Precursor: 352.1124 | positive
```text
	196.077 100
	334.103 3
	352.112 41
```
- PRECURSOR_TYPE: [M+H]+
- Deduce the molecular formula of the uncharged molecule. C19H17N3O2S
- Note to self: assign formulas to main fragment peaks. 196.077 C13H10NO+
- Structure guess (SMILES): Cc1c(C(=O)Nc2nc3c(s2)COCC3)cccc1-c1ccccn1
- Instrument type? Bruker timsTOF Pro 2
- Collision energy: 20 eV
- Collision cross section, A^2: 190.5
